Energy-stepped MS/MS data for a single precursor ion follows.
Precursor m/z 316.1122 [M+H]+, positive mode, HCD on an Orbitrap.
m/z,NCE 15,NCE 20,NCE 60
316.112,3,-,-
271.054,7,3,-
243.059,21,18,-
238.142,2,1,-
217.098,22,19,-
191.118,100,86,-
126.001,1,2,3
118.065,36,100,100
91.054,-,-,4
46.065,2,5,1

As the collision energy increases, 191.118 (C11H15N2O+) gives way to 118.065 (C8H8N+) as the dominant ion.
FRAGMENTS	243.059 C13H11N2OS+, 217.098 C12H13N2O2+, 191.118 C11H15N2O+, 118.065 C8H8N+
FORMULA	C16H17N3O2S
SMILES	CCNC(=O)C1Cc2ccccc2N1C(=O)Nc1cccs1
